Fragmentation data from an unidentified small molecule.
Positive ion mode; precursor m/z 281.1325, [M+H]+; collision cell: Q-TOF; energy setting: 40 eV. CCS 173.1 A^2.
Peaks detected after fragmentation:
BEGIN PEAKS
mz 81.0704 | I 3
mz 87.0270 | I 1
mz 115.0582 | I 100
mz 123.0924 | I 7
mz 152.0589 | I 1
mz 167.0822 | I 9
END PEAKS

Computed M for [M+H]+: 281.1325 - 1.0073 = 280.1252
Mass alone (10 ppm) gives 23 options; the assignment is C14H20N2O2S, error +2.4 ppm, RDBE 6.
Assign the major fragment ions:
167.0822 C8H11N2O2+, loss of C6H10S
123.0924 C7H11N2+, loss of C7H10O2S
115.0582 C6H11S+, loss of C8H10N2O2
81.0704 C6H9+, loss of C8H12N2O2S
Bond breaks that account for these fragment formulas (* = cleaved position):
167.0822 *OC(=O)c1ccnc(N(C)C)c1
123.0924 *c1ccnc(N(C)C)c1
115.0582 *CC1CCSCC1
Result: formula C14H20N2O2S, SMILES CN(C)c1cc(C(=O)OCC2CCSCC2)ccn1
